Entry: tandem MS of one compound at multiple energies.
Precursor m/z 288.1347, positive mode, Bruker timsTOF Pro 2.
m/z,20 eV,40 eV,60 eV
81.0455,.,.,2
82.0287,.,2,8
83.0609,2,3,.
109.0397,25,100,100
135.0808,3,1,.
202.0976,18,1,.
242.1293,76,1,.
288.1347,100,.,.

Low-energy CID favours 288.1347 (C15H18N3O3+), whereas high-energy CID favours 109.0397 (C5H5N2O+).
Adduct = [M+H]+
Fragments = 242.1293 C14H16N3O+; 202.0976 C11H12N3O+; 109.0397 C5H5N2O+
Formula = C15H17N3O3
Smiles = N(C(=O)c1cnn(C)c1)c1ccc(C(C)(C)C(=O)O)cc1
